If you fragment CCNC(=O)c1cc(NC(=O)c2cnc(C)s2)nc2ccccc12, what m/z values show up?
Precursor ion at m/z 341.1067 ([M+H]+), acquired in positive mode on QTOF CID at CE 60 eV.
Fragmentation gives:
{98.006, 100.0} "C4H4NS+"
{100.022, 6.9} "C4H6NS+"
{126.001, 8.6} "C5H4NOS+"
{128.050, 11.3} "C9H6N+"
CCS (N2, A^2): 185.0
